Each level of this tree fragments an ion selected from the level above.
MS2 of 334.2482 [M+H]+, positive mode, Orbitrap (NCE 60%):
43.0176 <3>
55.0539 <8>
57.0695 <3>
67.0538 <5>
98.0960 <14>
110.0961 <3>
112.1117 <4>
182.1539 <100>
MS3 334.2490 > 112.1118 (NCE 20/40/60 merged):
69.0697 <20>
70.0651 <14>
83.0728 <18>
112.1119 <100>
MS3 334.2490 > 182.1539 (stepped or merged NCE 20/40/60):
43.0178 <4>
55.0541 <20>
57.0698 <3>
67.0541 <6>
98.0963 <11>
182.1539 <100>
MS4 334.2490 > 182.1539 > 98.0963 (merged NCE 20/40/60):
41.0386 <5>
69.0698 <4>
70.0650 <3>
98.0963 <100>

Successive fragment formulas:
C19H32N3O2+ -(C12H18N2O2)-> C7H14N+
C19H32N3O2+ -(C8H12N2O)-> C11H20NO+ -(C5H8O)-> C6H12N+
What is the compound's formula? C19H31N3O2
Annotation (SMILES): CC(C)(C)c1ccc(OCC2CCN(CC3CCOC3)CC2)nn1
